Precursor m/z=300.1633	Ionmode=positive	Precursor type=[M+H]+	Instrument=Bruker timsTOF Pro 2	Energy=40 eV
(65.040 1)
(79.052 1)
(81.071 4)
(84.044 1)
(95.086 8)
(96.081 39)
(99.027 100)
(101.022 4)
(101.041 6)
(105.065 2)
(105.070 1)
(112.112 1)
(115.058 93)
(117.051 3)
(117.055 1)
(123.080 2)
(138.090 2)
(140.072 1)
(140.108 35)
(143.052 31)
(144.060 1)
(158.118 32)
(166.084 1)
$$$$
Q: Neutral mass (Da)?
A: 299.1555
Q: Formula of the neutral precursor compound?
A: C15H25NO3S
Q: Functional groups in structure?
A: carboxylic acid, amide, thioether, piperidine
Q: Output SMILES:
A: O=C(O)CCC1CCCN(C(=O)CC2CCSCC2)C1
Q: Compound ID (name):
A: 3-{1-[2-(thian-4-yl)acetyl]piperidin-3-yl}propanoic acid
